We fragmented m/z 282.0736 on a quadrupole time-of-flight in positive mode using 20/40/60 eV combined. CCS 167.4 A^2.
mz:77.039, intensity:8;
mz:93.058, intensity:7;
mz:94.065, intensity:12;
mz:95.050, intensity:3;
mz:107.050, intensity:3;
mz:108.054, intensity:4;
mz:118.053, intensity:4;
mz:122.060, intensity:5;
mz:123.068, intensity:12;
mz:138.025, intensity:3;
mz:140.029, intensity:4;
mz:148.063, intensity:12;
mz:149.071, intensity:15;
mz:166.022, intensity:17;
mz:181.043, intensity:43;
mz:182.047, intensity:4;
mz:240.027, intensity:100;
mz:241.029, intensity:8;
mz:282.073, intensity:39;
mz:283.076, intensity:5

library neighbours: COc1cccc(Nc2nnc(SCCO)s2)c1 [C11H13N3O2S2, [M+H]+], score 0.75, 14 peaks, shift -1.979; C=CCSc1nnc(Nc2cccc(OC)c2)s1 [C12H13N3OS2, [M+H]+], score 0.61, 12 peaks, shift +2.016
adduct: [M+H]+
formula: C12H15N3OS2
precursor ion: C12H16N3OS2+
fragments: 240.027 C9H10N3OS2+, 123.068 C7H9NO+, 94.065 C6H8N+, 93.058 C6H7N+, 77.039 C6H5+
neutral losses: C3H6 (propene) to 240.027
diagnostic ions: 77.039 = phenyl
smiles: COc1cccc(Nc2nnc(SC(C)C)s2)c1
name: N-(3-methoxyphenyl)-5-(propan-2-ylsulfanyl)-1,3,4-thiadiazol-2-amine
